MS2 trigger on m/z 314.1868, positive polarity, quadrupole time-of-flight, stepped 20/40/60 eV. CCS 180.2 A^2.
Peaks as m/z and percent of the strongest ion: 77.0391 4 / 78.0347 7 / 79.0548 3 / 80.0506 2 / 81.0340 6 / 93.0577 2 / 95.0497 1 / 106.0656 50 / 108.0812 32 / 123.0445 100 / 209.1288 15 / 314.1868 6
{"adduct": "[M+H]+", "precursor_ion": "C18H24N3O2+", "formula": "C18H23N3O2", "groups": "amide; tertiary amine; pyridine; piperazine; furan", "smiles": "Cc1cc(C(=O)N2CCN(C(C)c3cccnc3)CC2)c(C)o1", "name": "1-(2,5-dimethylfuran-3-carbonyl)-4-[1-(pyridin-3-yl)ethyl]piperazine"}
